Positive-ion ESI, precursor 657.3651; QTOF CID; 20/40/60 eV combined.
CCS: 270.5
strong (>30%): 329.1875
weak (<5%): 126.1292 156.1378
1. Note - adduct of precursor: [2M+H]+
2. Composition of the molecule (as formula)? C19H24N2O3
3. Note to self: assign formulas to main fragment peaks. 329.1875 C19H25N2O3+
4. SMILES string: CCCC1(CO)CCN(C(=O)Cn2ccc(=O)c3ccccc32)C1
